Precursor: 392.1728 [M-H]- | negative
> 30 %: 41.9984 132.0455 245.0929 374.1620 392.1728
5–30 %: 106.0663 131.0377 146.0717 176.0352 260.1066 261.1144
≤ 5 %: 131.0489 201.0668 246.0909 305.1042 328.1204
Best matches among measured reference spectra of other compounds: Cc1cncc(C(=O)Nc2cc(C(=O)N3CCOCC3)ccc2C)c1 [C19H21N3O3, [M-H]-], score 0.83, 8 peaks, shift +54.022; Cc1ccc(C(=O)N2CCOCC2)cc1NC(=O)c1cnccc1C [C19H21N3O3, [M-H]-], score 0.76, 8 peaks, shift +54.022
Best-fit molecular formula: C21H23N5O3
Annotated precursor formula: C21H22N5O3-
Which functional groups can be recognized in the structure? amide; benzene ring; pyridine; morpholine; pyrazole
Inferred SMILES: Cc1c(NC(=O)c2cnc3c(c2)c(C)nn3C)cccc1C(=O)N1CCOCC1
Which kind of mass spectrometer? Orbitrap ID-X, MSn scans merged into one pseudo-MS2
Which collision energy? stepped or merged NCE 20/40/45/60
